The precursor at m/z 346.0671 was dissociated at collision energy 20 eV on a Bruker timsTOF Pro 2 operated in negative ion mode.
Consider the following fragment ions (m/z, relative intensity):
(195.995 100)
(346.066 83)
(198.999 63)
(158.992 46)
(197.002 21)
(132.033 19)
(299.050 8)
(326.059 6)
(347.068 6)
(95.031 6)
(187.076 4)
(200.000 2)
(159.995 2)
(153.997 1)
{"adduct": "[M-H]-", "formula": "C16H14FN3O3S", "smiles": "c1cccc(CCc2nnc(NS(=O)(=O)c3ccccc3F)o2)c1"}
